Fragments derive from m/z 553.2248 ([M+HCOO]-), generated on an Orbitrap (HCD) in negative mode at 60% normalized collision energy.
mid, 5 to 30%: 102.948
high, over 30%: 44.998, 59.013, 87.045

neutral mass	508.2273
candidate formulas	C19H38F2N2O9S (0.0 ppm), C31H37FOS2 (-0.8 ppm), C20H37ClF4N4O2S (+0.8 ppm), C27H34F2O7 (-1.3 ppm); 152 CHNOPSFCl formulas within 5 ppm
formula	C27H34F2O7
fragments	87.045 C4H7O2-, 59.013 C2H3O2-, 44.998 CHO2-
class	Steroids and steroid derivatives / Pregnane steroids
smiles	O=C(COC(C)=O)C1(OC(=O)CCC)CCC2C3CC(F)C4=CC(=O)C=CC4(C)C3(F)C(O)CC21C
name	difluprednate
